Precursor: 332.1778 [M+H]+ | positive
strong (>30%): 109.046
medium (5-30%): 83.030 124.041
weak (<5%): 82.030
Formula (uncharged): C18H22FN3O2
Fragmentation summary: 124.041 C6H6NO2+, 109.046 C7H6F+
Annotated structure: Cc1noc(C)c1C(=O)N1CCCN(Cc2ccc(F)cc2)CC1
Which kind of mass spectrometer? Bruker timsTOF Pro 2
Which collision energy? 40 eV
CCS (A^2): 175.4
